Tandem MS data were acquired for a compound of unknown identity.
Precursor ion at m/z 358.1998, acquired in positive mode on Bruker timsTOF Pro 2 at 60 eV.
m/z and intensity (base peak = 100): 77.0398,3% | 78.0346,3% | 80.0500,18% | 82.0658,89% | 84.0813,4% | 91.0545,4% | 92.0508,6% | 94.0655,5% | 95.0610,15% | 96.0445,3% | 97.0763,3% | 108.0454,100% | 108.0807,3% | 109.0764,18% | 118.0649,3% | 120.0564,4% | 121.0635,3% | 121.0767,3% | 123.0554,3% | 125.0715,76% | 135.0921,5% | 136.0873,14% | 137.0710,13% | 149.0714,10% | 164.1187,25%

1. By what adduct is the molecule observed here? [M+H]+
2. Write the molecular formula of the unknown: C17H23N7O2
3. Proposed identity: N-{[4-({1-[(1-cyclopropyl-1H-1,2,3,4-tetrazol-5-yl)methyl]pyrrolidin-3-yl}oxy)pyridin-2-yl]methyl}acetamide
4. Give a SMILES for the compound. C1(n2nnnc2CN2CCC(Oc3ccnc(CNC(C)=O)c3)C2)CC1
